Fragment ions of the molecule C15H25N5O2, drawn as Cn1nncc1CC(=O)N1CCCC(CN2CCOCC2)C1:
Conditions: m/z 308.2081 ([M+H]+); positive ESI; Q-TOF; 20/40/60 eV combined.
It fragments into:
98.060   9% = C5H8NO+; 98.097   7% = C6H12N+; 100.076   47% = C5H10NO+; 124.051   18% = C5H6N3O+; 185.166   27% = C10H21N2O+; 239.176   8%; 280.203   39%; 308.209   100% = C15H26N5O2+
